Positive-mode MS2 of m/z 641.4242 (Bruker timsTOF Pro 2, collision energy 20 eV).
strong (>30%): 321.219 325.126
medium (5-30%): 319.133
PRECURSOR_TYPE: [2M+H]+. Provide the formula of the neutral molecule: C18H28N2O3. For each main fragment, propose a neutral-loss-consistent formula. 321.219 C18H29N2O3+. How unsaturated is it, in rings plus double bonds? 6.
